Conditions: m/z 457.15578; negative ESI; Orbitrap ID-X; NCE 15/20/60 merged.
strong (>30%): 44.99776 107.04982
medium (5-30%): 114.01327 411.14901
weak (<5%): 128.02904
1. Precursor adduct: [M+HCOO]-
2. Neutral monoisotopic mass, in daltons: 412.1569
3. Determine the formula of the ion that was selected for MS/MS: C22H25N4O5S-
4. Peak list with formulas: 411.14901 C21H23N4O3S-, 114.01327 C3H4N3S-, 107.04982 C7H7O-
5. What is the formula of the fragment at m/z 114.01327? C3H4N3S-
6. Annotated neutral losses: CH2O2 (formic acid from the adduct) to 411.14901
7. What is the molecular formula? C21H24N4O3S
8. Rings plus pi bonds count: 12
9. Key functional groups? amide, methoxy, thioether, benzene ring
10. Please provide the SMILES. COc1ccc(CNC(=O)CSc2nnc(COc3ccccc3C)n2C)cc1
